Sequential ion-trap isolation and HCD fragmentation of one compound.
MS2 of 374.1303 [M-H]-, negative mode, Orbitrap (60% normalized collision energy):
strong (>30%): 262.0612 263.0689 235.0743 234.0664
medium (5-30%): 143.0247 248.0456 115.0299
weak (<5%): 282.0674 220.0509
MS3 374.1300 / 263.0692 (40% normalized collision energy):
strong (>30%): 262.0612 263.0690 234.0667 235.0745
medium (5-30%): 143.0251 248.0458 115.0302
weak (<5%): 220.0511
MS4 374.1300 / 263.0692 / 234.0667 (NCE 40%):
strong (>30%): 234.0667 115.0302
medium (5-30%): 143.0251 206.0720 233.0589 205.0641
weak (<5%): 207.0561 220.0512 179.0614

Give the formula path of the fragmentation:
C22H17FN3O2-, minus C7H8F gives C15H9N3O2-, minus CHO gives C14H8N3O-
formula	C22H18FN3O2
class	Diazanaphthalenes / Benzodiazines
smiles	Cc1cc(F)c(Nc2ncnc3cc(OCc4ccccc4)ccc23)cc1O
